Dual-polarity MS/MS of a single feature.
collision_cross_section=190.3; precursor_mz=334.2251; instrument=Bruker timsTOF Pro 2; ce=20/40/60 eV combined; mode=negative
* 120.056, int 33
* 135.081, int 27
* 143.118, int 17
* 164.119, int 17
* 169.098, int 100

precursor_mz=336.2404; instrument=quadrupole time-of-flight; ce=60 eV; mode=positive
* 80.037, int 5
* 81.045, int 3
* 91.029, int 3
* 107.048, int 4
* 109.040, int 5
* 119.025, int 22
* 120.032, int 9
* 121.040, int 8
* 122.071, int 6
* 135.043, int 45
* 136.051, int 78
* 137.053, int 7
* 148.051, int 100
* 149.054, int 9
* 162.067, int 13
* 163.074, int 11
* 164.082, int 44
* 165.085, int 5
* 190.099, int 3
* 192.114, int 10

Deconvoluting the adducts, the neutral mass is 335.2324 from 334.2251 as [M-H]-; 335.2331 from 336.2404 as [M+H]+.
Write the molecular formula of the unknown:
C17H29N5O2
For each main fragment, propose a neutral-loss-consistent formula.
from the [M-H]- precursor, 169.098 C8H13N2O2-, 164.119 C9H14N3-, 143.118 C7H15N2O-, 120.056 C6H6N3-
SMILES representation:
CCC(C)NC(=O)C(C)NC(=O)Nc1ccc(N(CC)CC)nc1
